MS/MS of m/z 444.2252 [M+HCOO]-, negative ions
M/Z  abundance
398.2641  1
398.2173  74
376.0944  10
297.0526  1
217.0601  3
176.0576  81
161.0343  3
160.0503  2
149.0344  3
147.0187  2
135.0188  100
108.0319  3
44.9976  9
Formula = C21H29N5O3
Precursor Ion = C22H30N5O5-
Groups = amide; pyridine; pyrazole
Smiles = Cc1nn(C)c(C)c1CCCN(C)C(=O)COc1ccc(NC(=O)C2CC2)cn1
Name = N-[6-({METHYL[3-(1,3,5-TRIMETHYL-1H-PYRAZOL-4-YL)PROPYL]CARBAMOYL}METHOXY)PYRIDIN-3-YL]CYCLOPROPANECARBOXAMIDE
Instrument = Orbitrap ID-X
Collision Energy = stepped or merged NCE 15/20/60
